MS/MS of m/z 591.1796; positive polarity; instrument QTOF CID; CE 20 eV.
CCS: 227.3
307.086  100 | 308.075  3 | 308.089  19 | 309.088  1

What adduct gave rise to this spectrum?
[2M+Na]+
Q: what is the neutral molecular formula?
C16H13FN2O2
